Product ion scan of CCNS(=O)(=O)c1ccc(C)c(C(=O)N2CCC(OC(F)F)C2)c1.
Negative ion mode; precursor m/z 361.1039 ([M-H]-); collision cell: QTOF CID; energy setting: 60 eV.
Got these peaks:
mz_values <- c(63.962, 64.970, 108.012, 118.066, 144.043, 157.064, 184.042, 186.089, 186.092, 186.096, 197.066, 216.011, 216.014, 216.046, 234.027, 293.105)
intensity_values <- c(30, 65, 100, 6, 8, 8, 5, 7, 16, 15, 6, 10, 6, 6, 7, 5)
annotation <- c("O2S-", "HO2S-", "C2H6NO2S-", "C8H8N-", NA, NA, NA, NA, "C12H12NO-", NA, NA, NA, NA, NA, NA, NA)
